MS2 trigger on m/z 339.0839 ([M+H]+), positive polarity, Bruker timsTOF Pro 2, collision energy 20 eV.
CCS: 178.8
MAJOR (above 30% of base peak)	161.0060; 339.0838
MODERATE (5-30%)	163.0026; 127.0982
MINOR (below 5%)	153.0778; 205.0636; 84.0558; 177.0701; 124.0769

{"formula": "C15H18N2O3S2", "smiles": "NS(=O)(=O)CC1CCN(C(=O)c2cc3ccccc3s2)CC1"}
